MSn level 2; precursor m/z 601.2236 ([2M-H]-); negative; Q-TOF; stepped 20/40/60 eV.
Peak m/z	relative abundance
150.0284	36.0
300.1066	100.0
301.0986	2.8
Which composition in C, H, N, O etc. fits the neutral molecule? C12H14F3N5O. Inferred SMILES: Cc1nn(C)c(C)c1CC(=O)Nc1cc(C(F)(F)F)n[nH]1.
